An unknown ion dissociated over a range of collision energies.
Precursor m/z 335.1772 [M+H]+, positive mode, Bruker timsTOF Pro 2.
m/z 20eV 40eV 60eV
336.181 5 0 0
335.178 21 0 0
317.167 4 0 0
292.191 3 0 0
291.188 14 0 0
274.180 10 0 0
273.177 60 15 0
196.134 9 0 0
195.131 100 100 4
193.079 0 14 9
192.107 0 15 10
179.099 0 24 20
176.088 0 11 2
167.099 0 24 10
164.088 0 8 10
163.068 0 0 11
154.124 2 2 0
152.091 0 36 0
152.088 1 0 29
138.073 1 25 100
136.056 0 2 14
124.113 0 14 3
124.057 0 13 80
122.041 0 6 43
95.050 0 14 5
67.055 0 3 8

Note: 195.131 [C11H16FN2+] is the top peak at low CE, replaced by 138.073 [C8H9FN+] once the energy is high.
{"fragments": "291.188 C17H24FN2O+, 273.177 C17H22FN2+, 195.131 C11H16FN2+, 193.079 C10H10FN2O+, 192.107 C11H13FN2+, 179.099 C10H12FN2+, 176.088 C11H11FN+, 167.099 C9H12FN2+", "formula": "C18H23FN2O3", "smiles": "O=C(O)C1(C(=O)N2CCCN(c3ccccc3F)CC2)CCCC1"}
